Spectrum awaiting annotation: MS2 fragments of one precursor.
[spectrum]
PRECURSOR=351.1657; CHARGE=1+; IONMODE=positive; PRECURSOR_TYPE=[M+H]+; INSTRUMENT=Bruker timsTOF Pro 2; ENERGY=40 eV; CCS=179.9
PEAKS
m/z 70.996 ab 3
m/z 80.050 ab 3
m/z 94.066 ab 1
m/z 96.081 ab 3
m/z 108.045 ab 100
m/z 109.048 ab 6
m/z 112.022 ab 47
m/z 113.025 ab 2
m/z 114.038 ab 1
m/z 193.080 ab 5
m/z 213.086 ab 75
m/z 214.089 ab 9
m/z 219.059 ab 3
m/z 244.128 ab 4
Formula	C17H23FN4OS
Smiles	Cc1nc(CN2CC(F)CC2CN(C)C(=O)c2cc[nH]c2C)cs1
